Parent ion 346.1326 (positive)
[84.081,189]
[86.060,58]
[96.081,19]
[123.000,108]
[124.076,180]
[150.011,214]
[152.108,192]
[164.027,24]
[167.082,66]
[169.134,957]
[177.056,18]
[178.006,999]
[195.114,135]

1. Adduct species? [M+H]+
2. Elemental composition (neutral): C18H20ClN3O2
3. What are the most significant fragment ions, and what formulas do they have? 178.006 C9H5ClNO+, 169.134 C9H17N2O+, 150.011 C8H5ClN+
4. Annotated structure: O=C(c1cc2ccc(Cl)cc2[nH]1)N1CCC(N2CCCC2=O)CC1
5. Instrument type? Bruker timsTOF Pro 2
6. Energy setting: 40 eV
7. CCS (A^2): 182.8
